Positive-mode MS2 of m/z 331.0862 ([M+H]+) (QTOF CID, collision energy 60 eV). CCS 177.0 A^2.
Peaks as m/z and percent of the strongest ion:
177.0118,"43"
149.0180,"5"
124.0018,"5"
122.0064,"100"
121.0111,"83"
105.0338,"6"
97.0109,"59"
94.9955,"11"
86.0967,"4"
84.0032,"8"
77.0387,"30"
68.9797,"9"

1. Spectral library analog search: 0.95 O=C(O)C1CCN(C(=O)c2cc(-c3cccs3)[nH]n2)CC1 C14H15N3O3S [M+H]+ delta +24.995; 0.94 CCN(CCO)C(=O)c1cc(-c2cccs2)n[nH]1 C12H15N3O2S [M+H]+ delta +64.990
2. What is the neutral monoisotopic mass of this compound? 330.0787
3. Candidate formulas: C15H14N4O3S (+0.8 ppm), C9H20Cl2N6OS (-2.2 ppm), C10H9F3N8O2 (-3.4 ppm); 83 CHNOPSFCl formulas within 10 ppm
4. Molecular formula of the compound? C15H14N4O3S
5. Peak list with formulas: 177.0118 C8H5N2OS+, 149.0180 C7H5N2S+, 124.0018 C5H2NO3+, 84.0032 C4H4S+
6. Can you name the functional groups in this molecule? amide; imide; thiophene; pyrazole
7. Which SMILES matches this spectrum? O=C1CC(N(C(=O)c2cc(-c3cccs3)n[nH]2)C2CC2)C(=O)N1
